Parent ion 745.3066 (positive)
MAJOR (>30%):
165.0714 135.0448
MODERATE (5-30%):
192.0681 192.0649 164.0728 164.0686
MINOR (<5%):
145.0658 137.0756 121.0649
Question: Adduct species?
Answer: [2M+H]+
Question: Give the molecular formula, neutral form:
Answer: C20H21FN2O4
Question: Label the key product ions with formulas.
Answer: 192.0649 C10H10NO3+; 165.0714 C10H10FO+
Question: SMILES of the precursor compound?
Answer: COc1cccc(C(=O)NCC(=O)NC2CCCOc3c(F)cccc32)c1
Question: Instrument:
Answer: Bruker timsTOF Pro 2
Question: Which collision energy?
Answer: 60 eV
Question: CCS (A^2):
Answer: 260.8
